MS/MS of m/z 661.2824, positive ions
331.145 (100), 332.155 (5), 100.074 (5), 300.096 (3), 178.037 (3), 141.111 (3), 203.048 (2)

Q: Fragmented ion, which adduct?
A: [2M+H]+
Q: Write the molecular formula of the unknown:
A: C18H19FN2O3
Q: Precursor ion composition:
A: C36H39F2N4O6+
Q: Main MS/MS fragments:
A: 331.145 C18H20FN2O3+, 100.074 C5H10NO+
Q: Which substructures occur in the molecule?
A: amide, lactam, benzene ring, piperidine, furan, aryl fluoride
Q: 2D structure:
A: Cc1ccc(F)c2oc(C(=O)N3CCCC4C(=O)N(C)CC43)cc12
Q: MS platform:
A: Bruker timsTOF Pro 2
Q: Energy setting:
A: 40 eV
Q: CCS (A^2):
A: 255.9
